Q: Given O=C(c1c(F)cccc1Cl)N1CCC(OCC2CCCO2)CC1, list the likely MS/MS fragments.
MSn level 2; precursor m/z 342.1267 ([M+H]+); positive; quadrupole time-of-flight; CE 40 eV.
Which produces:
strong (>30%): 156.986 [C7H3ClFO+]
medium (5-30%): 240.059 [C12H12ClFNO+]
weak (<5%): 128.990 [C6H3ClF+] 186.012 [C8H6ClFNO+]
CCS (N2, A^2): 170.0
